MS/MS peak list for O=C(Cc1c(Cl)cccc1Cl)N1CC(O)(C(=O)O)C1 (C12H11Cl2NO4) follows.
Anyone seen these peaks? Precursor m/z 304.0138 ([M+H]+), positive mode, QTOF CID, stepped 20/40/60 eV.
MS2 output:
304.0145, 345 [C12H12Cl2NO4+]
158.9773, 1000 [C7H5Cl2+]
123.0006, 97 [C7H4Cl+]
118.0507, 378 [C4H8NO3+]
89.0393, 22 [C7H5+]
